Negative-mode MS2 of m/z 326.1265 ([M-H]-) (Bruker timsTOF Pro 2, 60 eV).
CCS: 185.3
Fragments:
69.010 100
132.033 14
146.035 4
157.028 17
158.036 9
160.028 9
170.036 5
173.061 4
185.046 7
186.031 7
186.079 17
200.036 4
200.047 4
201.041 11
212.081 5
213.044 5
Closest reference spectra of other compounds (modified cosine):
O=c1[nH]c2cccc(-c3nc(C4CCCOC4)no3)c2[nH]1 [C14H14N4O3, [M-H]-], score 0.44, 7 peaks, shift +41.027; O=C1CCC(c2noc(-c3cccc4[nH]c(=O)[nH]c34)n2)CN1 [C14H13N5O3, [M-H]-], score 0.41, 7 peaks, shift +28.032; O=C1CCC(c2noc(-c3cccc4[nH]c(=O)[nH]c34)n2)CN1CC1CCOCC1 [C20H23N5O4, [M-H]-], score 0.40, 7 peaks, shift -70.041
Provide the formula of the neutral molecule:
C16H17N5O3
Report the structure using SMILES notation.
CN(Cc1ncon1)C(=O)c1ccc2c(c1)[nH]c(=O)n2CC1CC1
